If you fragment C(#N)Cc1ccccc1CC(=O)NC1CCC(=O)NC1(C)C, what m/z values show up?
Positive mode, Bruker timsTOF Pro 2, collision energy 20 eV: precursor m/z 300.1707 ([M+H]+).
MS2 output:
strong (>30%): 126.092 [C7H12NO+] 300.171 [C17H22N3O2+]
medium (5-30%): 125.108 [C7H13N2+] 130.066 [C9H8N+] 143.118 [C7H15N2O+] 158.061 [C10H8NO+] 283.145 [C17H19N2O2+]
weak (<5%): 84.081 [C5H10N+] 175.087 [C10H11N2O+] 282.162 [C17H20N3O+]
CCS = 162.1
